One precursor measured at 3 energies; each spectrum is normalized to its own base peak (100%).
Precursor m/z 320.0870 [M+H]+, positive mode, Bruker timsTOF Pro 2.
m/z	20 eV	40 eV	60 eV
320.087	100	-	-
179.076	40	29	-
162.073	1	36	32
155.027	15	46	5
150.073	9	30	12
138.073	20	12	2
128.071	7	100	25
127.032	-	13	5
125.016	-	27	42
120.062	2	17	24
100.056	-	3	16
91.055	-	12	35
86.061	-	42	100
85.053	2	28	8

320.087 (C14H17ClF2NO3+) is most intense at low collision energy but is overtaken by 86.061 (C4H8NO+) at high collision energy.
Fragments: 179.076 C7H11F2NO2+, 162.073 C7H10F2NO+, 150.073 C6H10F2NO+, 138.073 C5H10F2NO+, 128.071 C6H10NO2+, 120.062 C5H8F2N+, 100.056 C5H7FN+, 91.055 C4H8FO+
Formula: C14H16ClF2NO3
Smiles: Cc1cc(Cl)ccc1OCC(=O)N1CCC(O)(C(F)F)C1
